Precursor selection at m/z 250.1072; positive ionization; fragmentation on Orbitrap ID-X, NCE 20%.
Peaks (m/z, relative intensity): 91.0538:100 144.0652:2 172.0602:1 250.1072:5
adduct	[M+H]+
neutral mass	249.1001
candidate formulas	C13H15NO4 (-0.7 ppm), C8H16ClN5O2 (+2.7 ppm), C8H15F4NO3 (+4.5 ppm); 6 CHNOPSFCl formulas within 5 ppm
formula	C13H15NO4
fragments	91.0538 C7H7+
diagnostic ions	91.0538 = benzyl/tropylium
smiles	CC1OCC(=O)N(Cc2ccccc2)C1C(=O)O
